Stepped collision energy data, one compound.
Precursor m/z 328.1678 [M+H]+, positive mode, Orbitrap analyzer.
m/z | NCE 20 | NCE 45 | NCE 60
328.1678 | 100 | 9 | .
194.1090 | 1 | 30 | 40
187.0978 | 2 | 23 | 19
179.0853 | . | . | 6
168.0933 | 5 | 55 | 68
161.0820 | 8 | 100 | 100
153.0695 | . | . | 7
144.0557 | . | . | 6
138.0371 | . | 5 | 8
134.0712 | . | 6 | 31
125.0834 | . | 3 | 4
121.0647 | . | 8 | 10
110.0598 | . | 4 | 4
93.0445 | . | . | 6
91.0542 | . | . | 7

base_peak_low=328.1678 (C16H19FN7+); base_peak_high=161.0820 (C8H9N4+)
Fragments: 194.1090 C10H13FN3+; 187.0978 C10H11N4+; 168.0933 C8H11FN3+; 161.0820 C8H9N4+; 134.0712 C7H8N3+
Formula: C16H18FN7
Smiles: CCc1ncnc(N2CCN(c3ncnc4cc[nH]c34)CC2)c1F
